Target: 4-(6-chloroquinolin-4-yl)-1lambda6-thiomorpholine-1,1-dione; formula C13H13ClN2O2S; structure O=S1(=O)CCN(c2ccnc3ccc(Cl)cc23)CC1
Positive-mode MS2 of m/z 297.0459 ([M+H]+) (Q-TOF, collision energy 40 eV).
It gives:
# +++ (above 30% of base peak)
297.047 233.085 205.053 191.038 178.043 164.027
# ++ (5-30%)
203.038 179.041 178.030 177.035 169.077 156.069
CCS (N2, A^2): 166.1
